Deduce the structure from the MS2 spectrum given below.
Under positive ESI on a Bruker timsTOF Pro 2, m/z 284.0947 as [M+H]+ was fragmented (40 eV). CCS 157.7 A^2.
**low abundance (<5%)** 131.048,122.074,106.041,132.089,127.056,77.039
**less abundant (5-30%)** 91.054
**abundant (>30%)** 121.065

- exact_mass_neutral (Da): 283.0878
- Determine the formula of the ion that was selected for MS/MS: C13H18NO4S+
- Interpreted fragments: 122.074 C8H10O+; 121.065 C8H9O+; 106.041 C7H6O+; 91.054 C7H7+
- m/z 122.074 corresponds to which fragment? C8H10O+
- Product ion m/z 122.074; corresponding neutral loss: C5H8NO3S
- Class-specific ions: 91.054 = benzyl/tropylium
- Formula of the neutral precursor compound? C13H17NO4S
- Ring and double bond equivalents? 6
- What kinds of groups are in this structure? amide; sulfone; methoxy; benzene ring
- Annotation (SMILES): COc1cccc(CS(=O)(=O)CC(=O)NC2CC2)c1
